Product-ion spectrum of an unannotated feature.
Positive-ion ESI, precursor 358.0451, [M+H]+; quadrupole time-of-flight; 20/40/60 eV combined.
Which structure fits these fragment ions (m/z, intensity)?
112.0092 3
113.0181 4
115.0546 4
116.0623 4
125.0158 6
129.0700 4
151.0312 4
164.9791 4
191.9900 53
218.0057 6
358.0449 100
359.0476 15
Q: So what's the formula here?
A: C14H16ClN3O2S2
Q: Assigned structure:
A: NS(=O)(=O)c1cnc(N2CCC(c3ccc(Cl)cc3)CC2)s1
